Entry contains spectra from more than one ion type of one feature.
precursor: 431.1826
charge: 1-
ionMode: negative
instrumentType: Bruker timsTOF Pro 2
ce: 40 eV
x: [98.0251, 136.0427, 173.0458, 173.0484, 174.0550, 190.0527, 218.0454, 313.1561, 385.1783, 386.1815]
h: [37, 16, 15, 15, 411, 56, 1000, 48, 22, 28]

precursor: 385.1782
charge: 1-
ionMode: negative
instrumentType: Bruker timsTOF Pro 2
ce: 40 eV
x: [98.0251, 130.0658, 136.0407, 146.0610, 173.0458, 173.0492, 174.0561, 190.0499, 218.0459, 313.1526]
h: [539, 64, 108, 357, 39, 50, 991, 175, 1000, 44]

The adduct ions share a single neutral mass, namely 386.1844 from 431.1826 as [M+HCOO]-; 386.1855 from 385.1782 as [M-H]-.
Q: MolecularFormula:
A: C21H26N2O5
Q: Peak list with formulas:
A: from the [M+HCOO]- precursor, 313.1561 C18H21N2O3-, 218.0454 C11H8NO4-, 190.0527 C10H8NO3-, 174.0550 C10H8NO2-, 98.0251 C4H4NO2-
Q: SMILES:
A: CC(OC(=O)c1cccc(N2C(=O)CCC2=O)c1)C(=O)NCC1CCCCC1
